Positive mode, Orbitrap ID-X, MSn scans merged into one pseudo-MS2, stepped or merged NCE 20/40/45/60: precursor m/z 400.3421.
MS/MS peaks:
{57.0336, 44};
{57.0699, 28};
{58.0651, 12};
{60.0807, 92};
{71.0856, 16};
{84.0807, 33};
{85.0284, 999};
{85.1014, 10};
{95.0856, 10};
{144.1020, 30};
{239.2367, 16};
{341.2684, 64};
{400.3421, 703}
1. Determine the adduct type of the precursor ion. [M]+
2. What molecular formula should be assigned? C23H46NO4+
3. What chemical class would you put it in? Fatty acid esters
4. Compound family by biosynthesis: Fatty acids > Fatty esters
5. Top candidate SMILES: C(CCCCCCCCCCCC)CCC(=O)OC(CC(=O)O)C[N+](C)(C)C
6. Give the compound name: Palmitoylcarnitine
7. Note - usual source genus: Homo
